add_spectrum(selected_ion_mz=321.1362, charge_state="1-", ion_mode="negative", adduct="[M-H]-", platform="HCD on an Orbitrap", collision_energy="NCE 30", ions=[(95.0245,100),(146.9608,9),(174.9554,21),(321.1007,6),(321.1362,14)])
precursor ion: C18H17N4O2-
fragments: 95.0245 C4H3N2O-
formula: C18H18N4O2
smiles: n1ccnc(OC2CCN(C(=O)Cc3c[nH]c4ccccc34)C2)c1
